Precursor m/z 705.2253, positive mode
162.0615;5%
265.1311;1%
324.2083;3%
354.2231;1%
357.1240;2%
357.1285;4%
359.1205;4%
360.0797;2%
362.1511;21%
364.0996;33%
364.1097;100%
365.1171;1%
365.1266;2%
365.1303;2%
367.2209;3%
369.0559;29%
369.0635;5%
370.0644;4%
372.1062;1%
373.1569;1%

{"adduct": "[2M+Na]+", "formula": "C18H16FN3O3", "precursor_ion": "C36H32F2N6NaO6+", "instrument": "Bruker timsTOF Pro 2", "collision_energy": "20/40/60 eV combined", "ccs": "268.9"}
